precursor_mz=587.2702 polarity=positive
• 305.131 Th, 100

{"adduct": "[2M+Na]+", "formula": "C14H22N2O2S", "instrument": "Bruker timsTOF Pro 2", "collision_energy": "stepped 20/40/60 eV", "ccs": "246.9"}
